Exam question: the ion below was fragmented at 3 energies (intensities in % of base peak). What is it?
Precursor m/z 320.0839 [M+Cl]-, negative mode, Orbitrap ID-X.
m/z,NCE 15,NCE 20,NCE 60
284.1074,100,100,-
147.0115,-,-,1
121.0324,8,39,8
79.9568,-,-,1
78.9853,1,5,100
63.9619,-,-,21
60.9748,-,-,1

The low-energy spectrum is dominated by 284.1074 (C12H18N3O3S-), the high-energy spectrum by 78.9853 (CH3O2S-).
- Which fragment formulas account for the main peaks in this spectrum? 284.1074 C12H18N3O3S-, 121.0324 C4H9O2S-, 78.9853 CH3O2S-, 63.9619 O2S-
- Chemical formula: C12H19N3O3S
- Elucidated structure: C1CCc2nn(C)c(NC(=O)CS(=O)(=O)C(C)C)c21
